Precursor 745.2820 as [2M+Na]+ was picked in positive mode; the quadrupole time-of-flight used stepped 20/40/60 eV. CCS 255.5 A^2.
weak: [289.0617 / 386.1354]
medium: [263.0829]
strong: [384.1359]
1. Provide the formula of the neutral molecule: C18H23N3O3S
2. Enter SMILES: N(C(=O)c1[nH]c(C)cc1C)C(C)c1ccc(N2CCCS2(=O)=O)cc1
